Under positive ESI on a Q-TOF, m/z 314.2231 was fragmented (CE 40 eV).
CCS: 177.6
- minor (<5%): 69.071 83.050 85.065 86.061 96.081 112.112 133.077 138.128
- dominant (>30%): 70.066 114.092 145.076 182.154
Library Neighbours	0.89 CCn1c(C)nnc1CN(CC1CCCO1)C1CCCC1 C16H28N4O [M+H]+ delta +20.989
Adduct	[M+H]+
Formula	C19H27N3O
Groups	tertiary amine; benzene ring; imidazole
Smiles	Cn1c(CN(CC2CCCO2)C2CCCC2)nc2ccccc21
